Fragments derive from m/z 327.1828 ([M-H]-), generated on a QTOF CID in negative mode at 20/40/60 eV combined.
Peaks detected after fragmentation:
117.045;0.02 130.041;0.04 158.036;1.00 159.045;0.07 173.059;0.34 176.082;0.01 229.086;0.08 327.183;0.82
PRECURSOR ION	C18H23N4O2-
FORMULA	C18H24N4O2
SMILES	c1(-c2ccc(NC(C)=O)cc2)noc(C(C)N2C(C)CCC2C)n1
NAME	N-(4-{5-[1-(2,5-dimethylpyrrolidin-1-yl)ethyl]-1,2,4-oxadiazol-3-yl}phenyl)acetamide
